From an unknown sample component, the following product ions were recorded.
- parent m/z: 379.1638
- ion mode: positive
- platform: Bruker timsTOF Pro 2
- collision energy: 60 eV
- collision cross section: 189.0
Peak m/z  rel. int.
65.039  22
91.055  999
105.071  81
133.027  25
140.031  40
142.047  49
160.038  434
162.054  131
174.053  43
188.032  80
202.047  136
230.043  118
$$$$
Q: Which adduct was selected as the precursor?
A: [M+H]+
Q: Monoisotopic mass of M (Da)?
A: 378.1555
Q: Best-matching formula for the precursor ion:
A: C20H22F3N2O2+
Q: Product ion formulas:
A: 230.043 C10H7F3NO2+; 202.047 C9H7F3NO+; 188.032 C8H5F3NO+; 174.053 C8H7F3N+; 162.054 C7H7F3N+; 160.038 C7H5F3N+; 140.031 C7H4F2N+
Q: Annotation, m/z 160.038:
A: C7H5F3N+
Q: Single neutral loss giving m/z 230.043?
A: C10H15N
Q: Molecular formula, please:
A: C20H21F3N2O2
Q: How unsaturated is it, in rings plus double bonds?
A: 10
Q: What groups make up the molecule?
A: amide, benzene ring, trifluoromethyl
Q: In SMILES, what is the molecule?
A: C(=O)(NCC(C)(C)c1ccccc1)c1cc(NC(C)=O)cc(C(F)(F)F)c1
